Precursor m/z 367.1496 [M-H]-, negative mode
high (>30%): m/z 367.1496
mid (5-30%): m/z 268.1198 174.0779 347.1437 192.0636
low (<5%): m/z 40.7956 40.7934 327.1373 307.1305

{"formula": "C16H19F3N6O", "fragments": "347.1437 C16H17F2N6O-, 268.1198 C14H14N5O-, 174.0779 C8H8N5-", "smiles": "Cn1nccc1-c1ccc(N2CCC(C(=O)NCC(F)(F)F)CC2)nn1", "instrument": "Orbitrap ID-X", "collision_energy": "NCE 20%"}
